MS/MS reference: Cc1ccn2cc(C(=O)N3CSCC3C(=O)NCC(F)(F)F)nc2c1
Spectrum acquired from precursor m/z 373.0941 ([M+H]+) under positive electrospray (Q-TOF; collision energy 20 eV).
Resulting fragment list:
mz 159.0561 abund 53, mz 177.0664 abund 5, mz 246.0699 abund 46, mz 248.0669 abund 4, mz 274.0648 abund 59, mz 276.0623 abund 4, mz 373.0947 abund 100
CCS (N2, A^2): 179.7
